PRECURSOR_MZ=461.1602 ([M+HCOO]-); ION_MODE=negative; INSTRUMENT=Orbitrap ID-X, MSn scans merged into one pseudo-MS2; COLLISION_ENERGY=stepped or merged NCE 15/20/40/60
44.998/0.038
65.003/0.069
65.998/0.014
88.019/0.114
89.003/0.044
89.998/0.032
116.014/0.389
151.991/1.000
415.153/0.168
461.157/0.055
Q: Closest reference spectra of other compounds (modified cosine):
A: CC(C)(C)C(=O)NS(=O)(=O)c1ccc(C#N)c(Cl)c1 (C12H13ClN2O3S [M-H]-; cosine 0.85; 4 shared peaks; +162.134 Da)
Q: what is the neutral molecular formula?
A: C21H25ClN4O3
Q: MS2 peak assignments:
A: 415.153 C21H24ClN4O3-; 151.991 C7H3ClNO-; 116.014 C7H2NO-; 89.998 C5NO-; 89.003 C6HO-; 88.019 C6H2N-
Q: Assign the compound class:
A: Phenol ethers
Q: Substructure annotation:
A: amide, alcohol, nitrile, benzene ring, pyrazole, aryl chloride
Q: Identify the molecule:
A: Androgen receptor antagonist 1
Q: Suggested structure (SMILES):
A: CC1(C)C(NC(=O)c2cnn(CCO)c2)C(C)(C)C1Oc1ccc(C#N)c(Cl)c1
